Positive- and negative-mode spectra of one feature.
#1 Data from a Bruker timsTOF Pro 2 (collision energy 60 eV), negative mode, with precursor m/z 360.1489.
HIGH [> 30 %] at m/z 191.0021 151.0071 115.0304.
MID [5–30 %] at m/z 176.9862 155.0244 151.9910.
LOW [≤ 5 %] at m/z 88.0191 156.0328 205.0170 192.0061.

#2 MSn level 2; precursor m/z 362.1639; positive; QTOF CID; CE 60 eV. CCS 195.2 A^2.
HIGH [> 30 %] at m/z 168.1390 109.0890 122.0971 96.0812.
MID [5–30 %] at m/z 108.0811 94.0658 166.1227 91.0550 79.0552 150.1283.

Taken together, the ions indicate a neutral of 361.1562 from 360.1489 as [M-H]-, 361.1566 from 362.1639 as [M+H]+.
So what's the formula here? C19H24ClN3O2. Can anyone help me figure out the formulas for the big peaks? from the [M-H]- precursor, 191.0021 C9H4ClN2O-, 176.9862 C8H2ClN2O-, 155.0244 C9H3N2O-, 151.0071 C7H4ClN2-, 115.0304 C7H3N2-. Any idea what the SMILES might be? N#Cc1ccc(NC(=O)CCN2CCC(C3CCCO3)CC2)cc1Cl.
